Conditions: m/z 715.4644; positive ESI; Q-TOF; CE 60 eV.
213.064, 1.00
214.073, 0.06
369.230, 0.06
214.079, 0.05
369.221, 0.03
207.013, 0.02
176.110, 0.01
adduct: [2M+Na]+
formula: C19H30N4O2
fragments: 213.064 C10H10N2NaO2+
smiles: CC(C)CN1CCC(CNC(=O)NCCC(=O)Nc2ccccc2)C1
